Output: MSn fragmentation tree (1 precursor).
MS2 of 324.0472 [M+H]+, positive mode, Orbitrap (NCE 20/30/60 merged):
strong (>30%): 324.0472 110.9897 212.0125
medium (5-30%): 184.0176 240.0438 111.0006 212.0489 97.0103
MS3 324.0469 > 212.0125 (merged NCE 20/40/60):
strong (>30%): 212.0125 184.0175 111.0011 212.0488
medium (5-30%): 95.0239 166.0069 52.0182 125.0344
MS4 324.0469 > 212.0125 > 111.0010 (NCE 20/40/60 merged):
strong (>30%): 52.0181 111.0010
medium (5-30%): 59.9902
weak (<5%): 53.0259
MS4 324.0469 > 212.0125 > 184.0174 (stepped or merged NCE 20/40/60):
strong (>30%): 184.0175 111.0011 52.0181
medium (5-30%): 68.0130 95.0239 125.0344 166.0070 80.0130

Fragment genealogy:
C13H14N3O3S2+ -(C6H8S)-> C7H6N3O3S+ -(C3H3NO3)-> C4H3N2S+
C13H14N3O3S2+ -(C6H8S)-> C7H6N3O3S+ -(CO)-> C6H6N3O2S+
Assigned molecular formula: C13H13N3O3S2
Annotation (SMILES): CCOC(=O)c1cnc(SCC(=O)c2cccs2)nc1N
Which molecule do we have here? ethyl 4-amino-2-{[2-oxo-2-(2-thienyl)ethyl]sulfanyl}-5-pyrimidinecarboxylate
